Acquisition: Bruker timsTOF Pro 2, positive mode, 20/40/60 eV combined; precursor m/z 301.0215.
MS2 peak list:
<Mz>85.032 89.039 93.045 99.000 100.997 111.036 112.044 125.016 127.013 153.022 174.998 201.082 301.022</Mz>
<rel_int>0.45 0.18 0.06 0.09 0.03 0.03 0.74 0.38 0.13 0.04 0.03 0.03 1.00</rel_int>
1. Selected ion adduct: [M+H]+
2. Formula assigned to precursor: C12H11ClFN2O2S+
3. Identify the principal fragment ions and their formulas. 125.016 C7H6Cl+, 93.045 C5H5N2+, 89.039 C7H5+
4. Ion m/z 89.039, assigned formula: C7H5+
5. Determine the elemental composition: C12H10ClFN2O2S
6. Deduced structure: Cc1ccc(Cl)c(S(=O)(=O)Nc2ccncc2F)c1
